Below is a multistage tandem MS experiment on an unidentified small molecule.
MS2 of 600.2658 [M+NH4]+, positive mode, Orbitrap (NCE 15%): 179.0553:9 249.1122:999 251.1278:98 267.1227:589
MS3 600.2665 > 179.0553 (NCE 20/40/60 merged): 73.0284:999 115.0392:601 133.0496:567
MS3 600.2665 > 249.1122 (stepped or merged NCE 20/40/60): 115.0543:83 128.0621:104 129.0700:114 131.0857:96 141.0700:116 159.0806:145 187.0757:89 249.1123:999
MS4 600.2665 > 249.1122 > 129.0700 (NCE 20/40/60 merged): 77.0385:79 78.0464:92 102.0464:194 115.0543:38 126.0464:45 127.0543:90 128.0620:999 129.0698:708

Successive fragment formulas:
C28H42NO13+ -(C22H31NO7)-> C6H11O6+
C28H42NO13+ -(C14H25NO9)-> C14H17O4+
- MolecularFormula: C28H38O13
- Putative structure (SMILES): COc1cc(C2c3c(cc(OC)c(O)c3OC)CC(COC3OC(CO)C(O)C(O)C3O)C2CO)cc(OC)c1O
